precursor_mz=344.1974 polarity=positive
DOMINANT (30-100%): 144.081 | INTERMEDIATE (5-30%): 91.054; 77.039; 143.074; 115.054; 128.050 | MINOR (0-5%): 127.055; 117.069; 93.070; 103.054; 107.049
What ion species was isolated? [M+H]+
Possible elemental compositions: C19H25N3O3 (+1.5 ppm), C17H27F2N3S (+2.2 ppm), C13H27F2N3O5 (-5.1 ppm); 39 CHNOPSFCl formulas within 10 ppm
Molecular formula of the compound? C19H25N3O3
Annotate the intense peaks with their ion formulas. 144.081 C10H10N+; 143.074 C10H9N+; 128.050 C9H6N+; 127.055 C10H7+; 115.054 C9H7+; 91.054 C7H7+; 77.039 C6H5+
Identify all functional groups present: amide; benzene ring; indole
Output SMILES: Cc1cn(CC(=O)NC(CC(N)=O)C2CCOCC2)c2ccccc12
MS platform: Bruker timsTOF Pro 2
Energy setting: 60 eV
CCS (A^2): 177.6
